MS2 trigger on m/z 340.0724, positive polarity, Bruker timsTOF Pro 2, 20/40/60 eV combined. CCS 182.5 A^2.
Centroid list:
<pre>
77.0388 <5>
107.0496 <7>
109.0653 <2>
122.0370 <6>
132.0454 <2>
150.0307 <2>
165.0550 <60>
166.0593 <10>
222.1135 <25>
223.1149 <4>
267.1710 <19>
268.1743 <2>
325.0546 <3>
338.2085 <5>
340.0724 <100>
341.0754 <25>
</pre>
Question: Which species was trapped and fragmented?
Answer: [M+Na]+
Question: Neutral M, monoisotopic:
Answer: 317.0834
Question: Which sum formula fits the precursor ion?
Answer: C15H15N3NaO3S+
Question: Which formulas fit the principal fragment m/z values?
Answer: 165.0550 C9H9O3+; 107.0496 C7H7O+; 77.0388 C6H5+
Question: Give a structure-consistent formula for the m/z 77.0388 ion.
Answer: C6H5+
Question: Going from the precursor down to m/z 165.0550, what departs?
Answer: C6H6N3NaS
Question: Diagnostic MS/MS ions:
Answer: 77.0388 = phenyl
Question: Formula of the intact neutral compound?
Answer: C15H15N3O3S
Question: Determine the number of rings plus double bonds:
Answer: 10
Question: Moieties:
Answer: amide; methoxy; benzene ring; imidazole; thiazole
Question: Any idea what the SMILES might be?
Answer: COc1ccc(OC)c(C(=O)NCc2cn3ccsc3n2)c1
